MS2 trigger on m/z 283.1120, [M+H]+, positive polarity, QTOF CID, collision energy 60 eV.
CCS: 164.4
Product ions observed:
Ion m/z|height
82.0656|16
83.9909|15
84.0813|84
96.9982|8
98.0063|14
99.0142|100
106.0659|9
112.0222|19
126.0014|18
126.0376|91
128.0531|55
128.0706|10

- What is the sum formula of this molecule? C13H18N2O3S
- SMILES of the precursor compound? C(=O)(c1cnc(CCC)s1)N1CCCC(C(=O)O)C1
